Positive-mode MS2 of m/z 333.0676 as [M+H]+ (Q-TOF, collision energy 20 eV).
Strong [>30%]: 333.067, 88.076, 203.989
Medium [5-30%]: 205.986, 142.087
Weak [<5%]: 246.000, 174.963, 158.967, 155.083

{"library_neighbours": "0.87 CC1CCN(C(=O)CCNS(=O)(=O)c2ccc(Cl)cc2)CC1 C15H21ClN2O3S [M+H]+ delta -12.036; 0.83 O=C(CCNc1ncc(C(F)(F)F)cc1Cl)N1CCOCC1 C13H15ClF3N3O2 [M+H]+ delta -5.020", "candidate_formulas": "C13H17ClN2O4S (+1.7 ppm), C17H11F3N2S (+2.5 ppm), C17H9ClN6 (+7.8 ppm), C8H15ClF2N6O2S (-9.2 ppm); 102 CHNOPSFCl formulas within 10 ppm", "formula": "C13H17ClN2O4S", "precursor_ion": "C13H18ClN2O4S+", "fragments": "203.989 C7H7ClNO2S+; 142.087 C7H12NO2+; 88.076 C4H10NO+", "smiles": "O=C(CCNS(=O)(=O)c1ccccc1Cl)N1CCOCC1"}
